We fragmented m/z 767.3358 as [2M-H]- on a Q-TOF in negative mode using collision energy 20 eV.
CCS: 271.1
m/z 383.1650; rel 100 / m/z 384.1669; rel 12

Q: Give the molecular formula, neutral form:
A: C18H28N2O5S
Q: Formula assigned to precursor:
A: C36H55N4O10S2-
